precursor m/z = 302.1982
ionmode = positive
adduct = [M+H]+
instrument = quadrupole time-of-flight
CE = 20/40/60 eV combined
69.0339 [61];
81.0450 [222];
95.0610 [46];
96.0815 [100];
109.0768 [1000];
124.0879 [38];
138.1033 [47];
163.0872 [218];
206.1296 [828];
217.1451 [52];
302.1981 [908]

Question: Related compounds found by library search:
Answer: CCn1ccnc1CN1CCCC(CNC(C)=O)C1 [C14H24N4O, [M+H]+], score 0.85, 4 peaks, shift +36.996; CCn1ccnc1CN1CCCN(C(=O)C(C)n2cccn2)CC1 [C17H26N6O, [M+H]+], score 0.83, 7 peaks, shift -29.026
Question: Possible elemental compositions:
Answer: C16H23N5O (+2.2 ppm), C14H28N3O2P (-3.3 ppm), C10H25F2N5O3 (-5.4 ppm), C11H23F4N5 (+6.5 ppm); 10 CHNOPSFCl formulas within 10 ppm
Question: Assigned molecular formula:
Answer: C16H23N5O
Question: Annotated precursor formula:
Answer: C16H24N5O+
Question: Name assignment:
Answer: 3-(5-cyclopropyl-1,2,4-oxadiazol-3-yl)-1-[(1-ethyl-1H-imidazol-2-yl)methyl]piperidine
Question: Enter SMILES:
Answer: CCn1ccnc1CN1CCCC(c2noc(C3CC3)n2)C1
